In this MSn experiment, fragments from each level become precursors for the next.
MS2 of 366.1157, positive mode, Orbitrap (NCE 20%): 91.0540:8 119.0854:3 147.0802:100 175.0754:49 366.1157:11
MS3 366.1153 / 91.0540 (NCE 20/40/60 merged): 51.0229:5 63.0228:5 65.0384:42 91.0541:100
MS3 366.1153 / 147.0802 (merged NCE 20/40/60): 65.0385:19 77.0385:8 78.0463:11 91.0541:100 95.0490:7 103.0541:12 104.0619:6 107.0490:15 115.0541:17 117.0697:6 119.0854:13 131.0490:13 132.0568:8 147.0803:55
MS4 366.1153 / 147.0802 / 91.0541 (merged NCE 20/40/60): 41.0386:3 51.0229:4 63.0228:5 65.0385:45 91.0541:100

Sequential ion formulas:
C21H20NO3S+, minus C14H13NO3S gives C7H7+
C21H20NO3S+, minus C11H9NO2S gives C10H11O+, minus C3H4O gives C7H7+
1. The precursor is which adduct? [M+H-H2O]+
2. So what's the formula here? C21H21NO4S
3. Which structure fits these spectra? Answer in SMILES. COc1ccccc1C1(C(=O)NCC(O)(c2ccoc2)c2cccs2)CC1
